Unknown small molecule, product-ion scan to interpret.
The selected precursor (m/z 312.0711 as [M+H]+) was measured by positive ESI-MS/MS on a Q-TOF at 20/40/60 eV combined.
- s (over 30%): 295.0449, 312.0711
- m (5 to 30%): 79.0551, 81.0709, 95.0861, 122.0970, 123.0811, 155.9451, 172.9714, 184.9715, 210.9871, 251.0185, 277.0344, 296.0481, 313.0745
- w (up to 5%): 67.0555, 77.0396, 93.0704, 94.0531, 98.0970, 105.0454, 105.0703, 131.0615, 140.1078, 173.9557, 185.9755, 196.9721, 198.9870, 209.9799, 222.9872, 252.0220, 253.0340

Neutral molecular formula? C13H18BrN3O
SMILES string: NC(=O)CC1CCCN(c2ncccc2Br)CC1
Any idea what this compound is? 2-[1-(3-bromopyridin-2-yl)azepan-4-yl]acetamide
